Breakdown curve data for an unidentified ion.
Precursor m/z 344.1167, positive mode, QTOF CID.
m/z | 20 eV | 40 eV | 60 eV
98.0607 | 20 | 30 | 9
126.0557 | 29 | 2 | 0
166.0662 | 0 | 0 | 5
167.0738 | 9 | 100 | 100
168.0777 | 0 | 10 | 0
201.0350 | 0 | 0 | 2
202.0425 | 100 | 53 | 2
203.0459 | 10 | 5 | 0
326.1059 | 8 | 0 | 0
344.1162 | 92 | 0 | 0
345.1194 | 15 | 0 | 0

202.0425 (C12H9ClN+) rules the low-energy spectrum, and 167.0738 (C12H9N+) rules the high-energy one.
adduct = [M+H]+
fragments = 202.0425 C12H9ClN+; 167.0738 C12H9N+; 126.0557 C6H8NO2+; 98.0607 C5H8NO+
formula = C18H18ClN3O2
smiles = O=C(CN1CCCC1=O)NC(c1cccc(Cl)c1)c1ccccn1
